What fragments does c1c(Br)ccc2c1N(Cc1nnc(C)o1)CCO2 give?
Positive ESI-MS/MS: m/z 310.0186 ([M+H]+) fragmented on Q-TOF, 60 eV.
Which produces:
strong (>30%): 119.037 142.950 [C5H4Br+] 146.060 [C9H8NO+] 154.950 [C6H4Br+] 170.946 [C6H4BrO+] 197.956 [C7H5BrNO+]
medium (5-30%): 75.023 [C6H3+] 78.048 [C6H6+] 91.044 91.056 [C7H7+] 104.050 [C7H6N+] 118.065 [C8H8N+] 120.057 [C6H6N3+] 132.044 [C8H6NO+] 147.069 [C9H9NO+] 169.961 [C6H5BrN+] 184.961 [C7H6BrO+] 225.987 [C9H9BrNO+]
weak (<5%): 76.032 [C6H4+] 183.978 [C7H7BrN+]
CCS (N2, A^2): 160.0
